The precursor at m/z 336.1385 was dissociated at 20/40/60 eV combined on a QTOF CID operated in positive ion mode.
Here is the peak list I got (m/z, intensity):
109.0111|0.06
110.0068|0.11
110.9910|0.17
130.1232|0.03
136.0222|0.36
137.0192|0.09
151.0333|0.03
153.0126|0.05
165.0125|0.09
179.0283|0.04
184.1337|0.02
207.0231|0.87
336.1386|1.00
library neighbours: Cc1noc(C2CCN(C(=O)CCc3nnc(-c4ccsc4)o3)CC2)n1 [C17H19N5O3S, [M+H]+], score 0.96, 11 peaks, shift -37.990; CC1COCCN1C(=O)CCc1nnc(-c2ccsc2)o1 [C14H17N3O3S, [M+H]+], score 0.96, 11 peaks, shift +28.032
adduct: [M+H]+
neutral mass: 335.1304
formula: C16H21N3O3S
name: N-ethyl-N-[(oxolan-3-yl)methyl]-3-[5-(thiophen-3-yl)-1,3,4-oxadiazol-2-yl]propanamide
smiles: CCN(CC1CCOC1)C(=O)CCc1nnc(-c2ccsc2)o1
